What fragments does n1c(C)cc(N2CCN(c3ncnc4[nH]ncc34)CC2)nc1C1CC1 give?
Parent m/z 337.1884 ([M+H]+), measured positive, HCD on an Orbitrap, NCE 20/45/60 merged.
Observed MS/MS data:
strong (>30%): 337.1884 [C17H21N8+] 188.0929 [C9H10N5+]
medium (5-30%): 227.1293 176.1181 [C10H14N3+] 162.0771 [C7H8N5+] 111.0550
weak (<5%): 202.1338 [C12H16N3+] 150.1023 [C8H12N3+] 147.0663 [C7H7N4+] 133.0505 [C6H5N4+] 108.0678 [C6H8N2+] 70.0648 [C4H8N+] 68.0492 [C4H6N+]
